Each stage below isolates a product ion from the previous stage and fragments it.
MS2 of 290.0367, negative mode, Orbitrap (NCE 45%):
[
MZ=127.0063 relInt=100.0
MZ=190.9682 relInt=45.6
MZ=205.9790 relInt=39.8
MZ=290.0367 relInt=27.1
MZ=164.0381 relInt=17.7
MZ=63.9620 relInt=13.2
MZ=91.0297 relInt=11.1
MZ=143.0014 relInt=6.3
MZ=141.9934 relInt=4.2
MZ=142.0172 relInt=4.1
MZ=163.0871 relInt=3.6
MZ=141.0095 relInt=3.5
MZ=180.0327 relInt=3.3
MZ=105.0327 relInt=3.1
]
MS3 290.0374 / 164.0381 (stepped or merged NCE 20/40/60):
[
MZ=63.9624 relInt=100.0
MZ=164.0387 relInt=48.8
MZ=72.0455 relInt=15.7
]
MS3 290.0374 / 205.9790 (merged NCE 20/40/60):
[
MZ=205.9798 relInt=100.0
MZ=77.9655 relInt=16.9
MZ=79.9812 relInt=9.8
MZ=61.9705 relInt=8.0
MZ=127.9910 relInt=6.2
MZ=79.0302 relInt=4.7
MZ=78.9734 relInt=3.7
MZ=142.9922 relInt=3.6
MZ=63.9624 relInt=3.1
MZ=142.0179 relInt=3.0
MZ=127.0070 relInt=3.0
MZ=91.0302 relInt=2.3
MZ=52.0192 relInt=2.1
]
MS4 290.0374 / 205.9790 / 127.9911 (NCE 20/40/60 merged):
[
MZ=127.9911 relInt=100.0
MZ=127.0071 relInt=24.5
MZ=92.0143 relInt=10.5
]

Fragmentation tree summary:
C10H13ClN3O3S-, minus C5H3ClN2 gives C5H10NO3S-
C10H13ClN3O3S-, minus C5H8O gives C5H5ClN3O2S-
{"adduct": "[M-H]-", "formula": "C10H14ClN3O3S", "smiles": "CC1(NS(=O)(=O)c2cc(Cl)cnc2N)CCOC1"}
